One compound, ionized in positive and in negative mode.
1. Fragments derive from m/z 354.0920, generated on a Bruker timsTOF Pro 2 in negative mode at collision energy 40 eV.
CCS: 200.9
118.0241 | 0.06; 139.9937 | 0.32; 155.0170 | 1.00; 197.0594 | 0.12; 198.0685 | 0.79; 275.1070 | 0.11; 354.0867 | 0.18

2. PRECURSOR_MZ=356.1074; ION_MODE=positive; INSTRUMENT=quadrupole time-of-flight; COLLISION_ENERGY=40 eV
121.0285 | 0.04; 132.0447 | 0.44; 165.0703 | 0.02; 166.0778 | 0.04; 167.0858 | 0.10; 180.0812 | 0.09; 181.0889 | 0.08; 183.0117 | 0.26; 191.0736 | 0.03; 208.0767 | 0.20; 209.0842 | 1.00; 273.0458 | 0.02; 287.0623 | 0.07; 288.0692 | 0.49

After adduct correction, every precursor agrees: 355.0993 from 354.0920 as [M-H]-, 355.1001 from 356.1074 as [M+H]+.
1. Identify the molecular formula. C18H17N3O3S
2. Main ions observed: from the [M+H]+ precursor, 288.0692 C15H14NO3S+, 209.0842 C14H11NO+, 208.0767 C14H10NO+, 183.0117 C8H7O3S+, 132.0447 C8H6NO+
3. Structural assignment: CS(=O)(=O)c1ccc(C(=O)Nc2cccc(Cn3ccnc3)c2)cc1
4. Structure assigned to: N-{3-[(1H-imidazol-1-yl)methyl]phenyl}-4-methanesulfonylbenzamide
